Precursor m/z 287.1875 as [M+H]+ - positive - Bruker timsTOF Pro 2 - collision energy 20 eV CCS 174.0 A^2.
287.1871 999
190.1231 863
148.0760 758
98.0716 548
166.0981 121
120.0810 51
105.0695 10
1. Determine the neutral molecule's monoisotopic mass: 286.1794
2. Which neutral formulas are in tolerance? C8H24ClFN8 (+2.0 ppm), C16H22N4O (+3.0 ppm), C10H24F2N4O3 (-5.0 ppm), C11H22F4N4 (+7.6 ppm), C9H19FN10 (+8.4 ppm); 11 CHNOPSFCl formulas within 10 ppm
3. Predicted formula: C16H22N4O
4. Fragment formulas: 190.1231 C12H16NO+; 166.0981 C8H12N3O+; 148.0760 C9H10NO+; 120.0810 C8H10N+; 98.0716 C4H8N3+
5. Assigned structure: Cc1ccc(NC(=O)CC(C)n2nc(C)nc2C)c(C)c1
